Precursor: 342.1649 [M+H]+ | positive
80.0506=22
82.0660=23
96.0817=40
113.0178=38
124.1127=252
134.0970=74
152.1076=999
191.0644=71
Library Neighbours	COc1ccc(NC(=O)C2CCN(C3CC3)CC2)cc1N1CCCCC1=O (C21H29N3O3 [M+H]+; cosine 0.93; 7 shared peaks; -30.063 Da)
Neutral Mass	341.1562
Formula	C19H23N3OS
Fragments	191.0644 C10H11N2S+; 152.1076 C9H14NO+; 134.0970 C9H12N+; 124.1127 C8H14N+; 96.0817 C6H10N+
Name	N-(4-benzyl-1,3-thiazol-2-yl)-1-cyclopropylpiperidine-4-carboxamide
Smiles	O=C(Nc1nc(Cc2ccccc2)cs1)C1CCN(C2CC2)CC1
Instrument	Bruker timsTOF Pro 2
Collision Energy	40 eV
